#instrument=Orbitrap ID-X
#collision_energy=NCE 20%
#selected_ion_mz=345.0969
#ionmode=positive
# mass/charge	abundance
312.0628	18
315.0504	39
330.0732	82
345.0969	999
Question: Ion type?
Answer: [M+H]+
Question: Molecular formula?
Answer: C18H16O7
Question: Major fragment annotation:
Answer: 330.0732 C17H14O7+, 315.0504 C16H11O7+
Question: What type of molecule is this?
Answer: Phenylpropanoids and polyketides > Flavonoids > O-methylated flavonoids
Question: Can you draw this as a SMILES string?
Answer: COc1ccc(-c2cc(=O)c3c(O)c(OC)c(O)c(OC)c3o2)cc1
Question: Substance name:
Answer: Nevadensin
Question: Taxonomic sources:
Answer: Mentha x piperita, Limnophila geoffrayi and others
